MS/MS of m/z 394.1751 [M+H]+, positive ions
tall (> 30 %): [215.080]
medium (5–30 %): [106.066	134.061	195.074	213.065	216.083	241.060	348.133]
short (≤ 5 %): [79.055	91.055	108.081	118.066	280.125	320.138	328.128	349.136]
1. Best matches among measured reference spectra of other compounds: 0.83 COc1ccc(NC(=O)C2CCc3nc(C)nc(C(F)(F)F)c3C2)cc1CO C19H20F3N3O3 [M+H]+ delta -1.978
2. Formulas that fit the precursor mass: C14H27N5O6S (-1.0 ppm), C10H23F4N9OS (-1.1 ppm), C20H22F3N3O2 (+3.6 ppm), C14H24FN5O7 (+4.7 ppm), C18H30F2NO2PS (-6.3 ppm); 100 CHNOPSFCl formulas within 10 ppm
3. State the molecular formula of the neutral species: C20H22F3N3O2
4. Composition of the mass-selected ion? C20H23F3N3O2+
5. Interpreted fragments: 348.133 C18H17F3N3O+; 320.138 C17H17F3N3+; 241.060 C11H8F3N2O+; 106.066 C7H8N+
6. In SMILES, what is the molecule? CCOCc1cccc(NC(=O)C2CCc3nc(C)nc(C(F)(F)F)c3C2)c1
7. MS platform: Bruker timsTOF Pro 2
8. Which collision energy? 40 eV
9. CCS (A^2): 196.5
